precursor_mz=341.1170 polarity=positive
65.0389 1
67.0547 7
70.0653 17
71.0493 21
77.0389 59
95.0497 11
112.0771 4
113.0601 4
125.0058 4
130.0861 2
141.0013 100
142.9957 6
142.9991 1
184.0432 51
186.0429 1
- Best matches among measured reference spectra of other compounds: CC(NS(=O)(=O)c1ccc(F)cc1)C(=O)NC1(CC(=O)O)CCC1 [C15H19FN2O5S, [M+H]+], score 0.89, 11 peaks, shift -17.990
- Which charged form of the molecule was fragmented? [M+H]+
- So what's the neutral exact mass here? 340.1093
- What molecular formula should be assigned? C15H20N2O5S
- What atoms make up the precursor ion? C15H21N2O5S+
- Note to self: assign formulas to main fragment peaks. 184.0432 C8H10NO2S+; 141.0013 C6H5O2S+; 112.0771 C6H10NO+; 95.0497 C6H7O+; 77.0389 C6H5+; 71.0493 C4H7O+; 70.0653 C4H8N+; 67.0547 C5H7+
- Best-matching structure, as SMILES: CC(NS(=O)(=O)c1ccccc1)C(=O)NC(CC(=O)O)C1CC1
- Which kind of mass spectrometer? Bruker timsTOF Pro 2
- Collision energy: 40 eV
- CCS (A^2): 176.0
